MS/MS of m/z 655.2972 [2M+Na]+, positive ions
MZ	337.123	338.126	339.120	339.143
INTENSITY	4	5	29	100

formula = C16H20N4O3
instrument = Bruker timsTOF Pro 2
collision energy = 20 eV
ccs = 245.3
